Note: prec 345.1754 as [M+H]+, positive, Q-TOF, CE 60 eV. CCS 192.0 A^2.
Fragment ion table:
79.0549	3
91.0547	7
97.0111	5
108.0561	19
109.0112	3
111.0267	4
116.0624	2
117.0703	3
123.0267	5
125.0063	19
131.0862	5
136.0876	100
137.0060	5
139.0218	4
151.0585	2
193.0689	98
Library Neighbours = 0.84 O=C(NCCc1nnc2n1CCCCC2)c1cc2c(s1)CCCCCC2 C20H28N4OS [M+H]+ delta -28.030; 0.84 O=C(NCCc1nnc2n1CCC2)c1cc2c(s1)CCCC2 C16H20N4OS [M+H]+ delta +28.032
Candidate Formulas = C14H27ClF2N2O3 (+0.9 ppm), C18H24N4OS (+3.0 ppm), C15H28N4OS2 (-6.8 ppm); 49 CHNOPSFCl formulas within 10 ppm
Formula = C18H24N4OS
Groups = amide, thiophene
Smiles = n12c(nnc1CCNC(=O)c1cc3c(s1)CCCCCC3)CCC2
Name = N-(2-{5H,6H,7H-pyrrolo[2,1-c][1,2,4]triazol-3-yl}ethyl)-4H,5H,6H,7H,8H,9H-cycloocta[b]thiophene-2-carboxamide
